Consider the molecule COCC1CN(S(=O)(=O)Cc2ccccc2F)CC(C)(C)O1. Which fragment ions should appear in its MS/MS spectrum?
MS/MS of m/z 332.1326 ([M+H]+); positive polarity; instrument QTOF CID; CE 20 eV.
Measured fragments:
over 30%	159.1247
5 to 30%	84.0809, 109.0432, 158.1189, 268.1696
up to 5%	128.1054, 196.1146
